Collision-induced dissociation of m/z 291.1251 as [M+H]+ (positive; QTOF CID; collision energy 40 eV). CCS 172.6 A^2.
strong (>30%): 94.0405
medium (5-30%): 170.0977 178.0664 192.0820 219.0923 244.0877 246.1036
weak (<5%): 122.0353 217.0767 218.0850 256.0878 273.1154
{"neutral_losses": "CH3NO (formamide (or NH3 + CO)) to 246.1036", "formula": "C17H14N4O", "smiles": "Nc1nccnc1C(=O)Nc1ccccc1-c1ccccc1"}
